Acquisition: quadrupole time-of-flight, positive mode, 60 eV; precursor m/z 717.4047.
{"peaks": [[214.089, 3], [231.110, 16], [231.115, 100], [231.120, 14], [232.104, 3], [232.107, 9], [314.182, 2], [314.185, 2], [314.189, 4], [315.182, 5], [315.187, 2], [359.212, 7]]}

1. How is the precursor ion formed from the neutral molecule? [2M+H]+
2. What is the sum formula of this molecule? C19H26N4O3
3. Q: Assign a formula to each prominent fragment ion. 315.182 C17H23N4O2+, 232.107 C12H14N3O2+
4. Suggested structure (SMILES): NC(=O)C1CCCN(c2ccc(C(=O)NC3CCCCNC3=O)cc2)C1
5. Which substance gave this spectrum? 1-{4-[(2-oxoazepan-3-yl)carbamoyl]phenyl}piperidine-3-carboxamide
